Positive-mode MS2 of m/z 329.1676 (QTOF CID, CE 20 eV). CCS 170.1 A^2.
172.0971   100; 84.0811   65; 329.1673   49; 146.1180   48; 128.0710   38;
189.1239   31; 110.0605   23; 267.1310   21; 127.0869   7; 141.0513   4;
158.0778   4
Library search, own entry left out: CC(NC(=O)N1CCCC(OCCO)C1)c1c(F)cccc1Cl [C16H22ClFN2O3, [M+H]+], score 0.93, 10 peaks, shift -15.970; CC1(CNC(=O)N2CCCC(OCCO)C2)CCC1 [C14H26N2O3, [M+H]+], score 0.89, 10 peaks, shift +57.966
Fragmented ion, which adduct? [M+H]+
MolecularFormula: C16H22F2N2O3
Class-specific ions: 84.0811 = tetrahydropyridinium (piperidine type)
Output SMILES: CC(NC(=O)N1CCCC(OCCO)C1)c1cccc(F)c1F
Proper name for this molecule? N-[1-(2,3-difluorophenyl)ethyl]-3-(2-hydroxyethoxy)piperidine-1-carboxamide
